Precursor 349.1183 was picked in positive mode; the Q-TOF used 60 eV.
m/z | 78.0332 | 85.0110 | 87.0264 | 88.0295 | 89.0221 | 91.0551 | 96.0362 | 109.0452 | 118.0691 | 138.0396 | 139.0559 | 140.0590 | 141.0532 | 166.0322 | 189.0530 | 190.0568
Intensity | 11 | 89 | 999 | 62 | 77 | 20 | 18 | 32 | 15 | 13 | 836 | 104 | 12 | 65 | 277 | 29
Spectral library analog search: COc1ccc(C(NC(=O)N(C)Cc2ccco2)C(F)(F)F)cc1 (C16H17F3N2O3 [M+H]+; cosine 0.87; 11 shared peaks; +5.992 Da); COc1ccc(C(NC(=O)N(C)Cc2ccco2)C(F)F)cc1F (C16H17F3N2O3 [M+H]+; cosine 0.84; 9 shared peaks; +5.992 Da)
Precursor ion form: [M+H]+
Formula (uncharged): C15H19F3N2O2S
Deduced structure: COc1ccc(C(NC(=O)N(C)C2CCSC2)C(F)(F)F)cc1
Common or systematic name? 3-methyl-3-(thiolan-3-yl)-1-[2,2,2-trifluoro-1-(4-methoxyphenyl)ethyl]urea
